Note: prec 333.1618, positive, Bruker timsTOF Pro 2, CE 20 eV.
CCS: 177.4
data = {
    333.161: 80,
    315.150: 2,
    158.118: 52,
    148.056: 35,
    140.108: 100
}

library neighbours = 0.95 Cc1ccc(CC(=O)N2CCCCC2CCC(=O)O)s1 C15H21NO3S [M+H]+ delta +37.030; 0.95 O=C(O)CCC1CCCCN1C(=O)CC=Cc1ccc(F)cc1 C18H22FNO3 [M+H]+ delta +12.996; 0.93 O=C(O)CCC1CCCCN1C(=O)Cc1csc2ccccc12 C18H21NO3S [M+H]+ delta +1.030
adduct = [M+H]+
candidate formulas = C11H27ClFN4O2P (+0.3 ppm), C11H21FN8OS (+0.7 ppm), C16H26FO4P (-2.3 ppm), C18H21FN2O3 (+2.7 ppm); 53 CHNOPSFCl formulas within 10 ppm
formula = C18H21FN2O3
precursor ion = C18H22FN2O3+
fragments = 158.118 C8H16NO2+; 148.056 C9H7FN+; 140.108 C8H14NO+
smiles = C1CCC(CCC(=O)O)N(C(=O)Cc2c[nH]c3cc(F)ccc23)C1
